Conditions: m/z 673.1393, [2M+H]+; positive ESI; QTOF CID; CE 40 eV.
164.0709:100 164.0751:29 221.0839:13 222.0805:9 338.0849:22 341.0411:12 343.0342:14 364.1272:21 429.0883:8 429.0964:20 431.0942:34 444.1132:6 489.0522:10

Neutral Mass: 336.0677
Formula: C16H14ClFN2O3
Precursor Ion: C32H29Cl2F2N4O6+
Fragments: 164.0709 C9H10NO2+
Groups: amide, benzene ring, aryl fluoride, aryl chloride
Smiles: NC(=O)COc1ccc(CNC(=O)c2cccc(F)c2Cl)cc1
